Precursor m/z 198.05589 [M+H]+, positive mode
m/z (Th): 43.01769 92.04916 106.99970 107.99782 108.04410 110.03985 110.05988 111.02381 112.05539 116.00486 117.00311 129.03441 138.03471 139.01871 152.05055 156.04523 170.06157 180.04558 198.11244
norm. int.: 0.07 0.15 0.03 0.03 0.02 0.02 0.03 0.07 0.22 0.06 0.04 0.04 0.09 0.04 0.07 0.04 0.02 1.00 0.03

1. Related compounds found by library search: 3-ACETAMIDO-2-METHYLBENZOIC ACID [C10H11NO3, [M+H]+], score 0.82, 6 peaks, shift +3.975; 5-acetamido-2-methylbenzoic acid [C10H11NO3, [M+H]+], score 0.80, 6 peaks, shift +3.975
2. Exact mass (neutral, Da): 197.0488
3. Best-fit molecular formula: C9H8FNO3
4. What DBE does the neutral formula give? 6
5. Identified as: 5-acetamido-2-fluorobenzoic acid
6. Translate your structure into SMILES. CC(=O)Nc1ccc(F)c(C(=O)O)c1
7. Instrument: Orbitrap ID-X
8. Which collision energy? 30% (normalized)
